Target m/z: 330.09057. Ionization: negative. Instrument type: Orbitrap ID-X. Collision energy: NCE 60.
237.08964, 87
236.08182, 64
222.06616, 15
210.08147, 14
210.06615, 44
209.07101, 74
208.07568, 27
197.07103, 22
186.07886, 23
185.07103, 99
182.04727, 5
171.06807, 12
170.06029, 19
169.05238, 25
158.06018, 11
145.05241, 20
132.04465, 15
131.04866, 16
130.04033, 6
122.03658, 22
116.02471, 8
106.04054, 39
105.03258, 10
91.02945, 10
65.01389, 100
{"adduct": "[M-H]-", "neutral_mass": "331.0991", "candidate_formulas": "C8H16ClF2N7O3 (+2.2 ppm), C13H19Cl2N5O (+3.6 ppm), C16H17N3O3S (-3.7 ppm); 33 CHNOPSFCl formulas within 5 ppm", "formula": "C16H17N3O3S", "rdbe": "10", "smiles": "c1c(NS(=O)(=O)c2ccc(OCC)c(C)c2)ccn2nccc12"}
